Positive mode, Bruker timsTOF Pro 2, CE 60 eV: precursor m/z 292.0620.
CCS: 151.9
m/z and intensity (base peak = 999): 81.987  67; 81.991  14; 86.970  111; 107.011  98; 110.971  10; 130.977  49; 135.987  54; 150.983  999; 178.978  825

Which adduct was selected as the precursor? [M+H-NH3]+. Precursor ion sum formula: C12H13F3NO2S+. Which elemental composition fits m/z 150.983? C5H2F3S+. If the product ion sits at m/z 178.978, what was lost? C6H11NO. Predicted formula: C12H15F3N2O2S. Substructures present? amide, thiophene, trifluoromethyl. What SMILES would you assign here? C(F)(F)(F)c1cscc1C(=O)NC(C(N)=O)C(C)(C)C.
